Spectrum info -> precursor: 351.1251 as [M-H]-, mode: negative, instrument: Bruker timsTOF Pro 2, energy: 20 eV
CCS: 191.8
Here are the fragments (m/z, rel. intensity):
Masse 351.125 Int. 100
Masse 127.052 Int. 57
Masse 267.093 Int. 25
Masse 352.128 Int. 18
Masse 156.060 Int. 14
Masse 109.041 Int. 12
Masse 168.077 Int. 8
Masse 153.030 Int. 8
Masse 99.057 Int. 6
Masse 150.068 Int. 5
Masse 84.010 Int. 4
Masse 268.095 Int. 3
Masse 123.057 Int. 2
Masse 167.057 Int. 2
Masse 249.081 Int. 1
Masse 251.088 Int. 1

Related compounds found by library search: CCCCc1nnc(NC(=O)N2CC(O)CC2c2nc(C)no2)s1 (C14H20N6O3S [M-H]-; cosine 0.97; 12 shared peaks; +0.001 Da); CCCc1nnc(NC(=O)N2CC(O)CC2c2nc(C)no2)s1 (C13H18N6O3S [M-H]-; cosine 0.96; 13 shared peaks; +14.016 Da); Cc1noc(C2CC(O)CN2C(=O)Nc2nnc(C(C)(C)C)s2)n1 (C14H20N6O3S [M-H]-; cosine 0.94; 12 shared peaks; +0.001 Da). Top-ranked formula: C14H20N6O3S. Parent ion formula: C14H19N6O3S-. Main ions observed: 267.093 C11H15N4O2S-; 168.077 C7H10N3O2-; 156.060 C6H10N3S-; 127.052 C5H7N2O2-; 109.041 C5H5N2O-. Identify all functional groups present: alcohol; urea; pyrrolidine. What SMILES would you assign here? Cc1noc(C2CC(O)CN2C(=O)Nc2nnc(CC(C)C)s2)n1.
